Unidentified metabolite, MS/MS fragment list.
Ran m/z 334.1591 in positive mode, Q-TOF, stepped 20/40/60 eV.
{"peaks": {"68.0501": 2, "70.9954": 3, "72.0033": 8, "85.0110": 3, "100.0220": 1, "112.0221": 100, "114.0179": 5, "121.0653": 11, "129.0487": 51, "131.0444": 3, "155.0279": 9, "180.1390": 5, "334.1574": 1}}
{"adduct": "[M+H]+", "formula": "C17H23N3O2S", "smiles": "COc1ccc(CCC(C)NC(=O)NCc2nc(C)cs2)cc1"}
